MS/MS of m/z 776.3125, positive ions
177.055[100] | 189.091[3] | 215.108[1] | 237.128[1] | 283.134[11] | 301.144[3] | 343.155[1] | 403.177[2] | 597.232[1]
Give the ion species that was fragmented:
[M+NH4]+
Neutral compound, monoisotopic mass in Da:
758.2786
Neutral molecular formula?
C38H46O16
Structurally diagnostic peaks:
177.055 = feruloyl acylium
Chemical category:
Organooxygen compounds / Carbohydrates and carbohydrate conjugates
SMILES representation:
COc1cc(C=CC(=O)OC2CC(OC(C)=O)C(OC(C)=O)C3C2CCC2C(=O)OC(c4ccoc4)CC23C)ccc1OC1OC(CO)C(O)C(O)C1O
Which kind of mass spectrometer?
Orbitrap ID-X
Which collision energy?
NCE 15%
